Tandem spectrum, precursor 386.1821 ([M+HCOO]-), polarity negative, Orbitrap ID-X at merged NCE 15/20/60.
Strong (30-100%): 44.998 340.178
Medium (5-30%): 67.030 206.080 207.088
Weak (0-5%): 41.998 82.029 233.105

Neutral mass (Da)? 341.1852. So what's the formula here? C18H23N5O2. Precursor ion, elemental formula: C19H24N5O4-. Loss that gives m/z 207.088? C10H13NO2. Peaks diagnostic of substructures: 41.998 = cyanate. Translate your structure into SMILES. Cc1ccc(N2CCN(CC(=O)NCCCn3ccnc3)C2=O)cc1.
